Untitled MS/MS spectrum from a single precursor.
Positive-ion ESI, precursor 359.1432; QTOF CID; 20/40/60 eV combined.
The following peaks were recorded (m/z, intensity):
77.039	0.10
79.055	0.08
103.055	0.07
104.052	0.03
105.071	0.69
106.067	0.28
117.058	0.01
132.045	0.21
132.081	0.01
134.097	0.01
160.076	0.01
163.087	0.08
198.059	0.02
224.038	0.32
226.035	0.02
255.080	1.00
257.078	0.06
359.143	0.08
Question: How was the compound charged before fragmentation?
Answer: [M+H]+
Question: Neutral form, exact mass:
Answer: 358.1351
Question: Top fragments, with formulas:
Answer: 224.038 C10H10NO3S+; 132.045 C8H6NO+; 105.071 C8H9+
Question: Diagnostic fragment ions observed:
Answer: 77.039 = phenyl
Question: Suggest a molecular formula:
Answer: C19H22N2O3S
Question: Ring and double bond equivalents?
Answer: 10
Question: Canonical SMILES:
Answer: CC(c1ccccc1)N(C)C(=O)c1ccc(N2CCCS2(=O)=O)cc1
Question: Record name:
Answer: 4-(1,1-dioxo-1lambda6,2-thiazolidin-2-yl)-N-methyl-N-(1-phenylethyl)benzamide
